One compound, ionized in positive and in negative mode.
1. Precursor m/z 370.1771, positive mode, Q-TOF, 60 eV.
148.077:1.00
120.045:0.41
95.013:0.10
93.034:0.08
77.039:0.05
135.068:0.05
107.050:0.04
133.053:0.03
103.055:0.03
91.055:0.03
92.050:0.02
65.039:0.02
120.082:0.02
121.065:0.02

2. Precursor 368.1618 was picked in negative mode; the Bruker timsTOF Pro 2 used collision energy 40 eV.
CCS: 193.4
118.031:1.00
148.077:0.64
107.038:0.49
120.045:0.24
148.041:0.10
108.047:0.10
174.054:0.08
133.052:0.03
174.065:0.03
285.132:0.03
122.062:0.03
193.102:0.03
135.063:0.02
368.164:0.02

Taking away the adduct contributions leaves 369.1698 from 370.1771 as [M+H]+, 369.1691 from 368.1618 as [M-H]-.
What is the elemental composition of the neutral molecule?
C20H23N3O4
Which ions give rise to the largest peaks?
from the [M+H]+ precursor, 148.077 C9H10NO+; 120.045 C7H6NO+; 95.013 C5H3O2+; 93.034 C6H5O+; 77.039 C6H5+
Proposed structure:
O=C(CN1CCOc2ccccc21)NC1CCN(C(=O)c2ccco2)CC1
